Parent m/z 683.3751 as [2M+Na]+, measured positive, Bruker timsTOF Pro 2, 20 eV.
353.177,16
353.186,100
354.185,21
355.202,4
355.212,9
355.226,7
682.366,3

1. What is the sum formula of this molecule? C19H26N2O3
2. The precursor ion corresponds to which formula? C38H52N4NaO6+
3. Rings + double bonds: 8
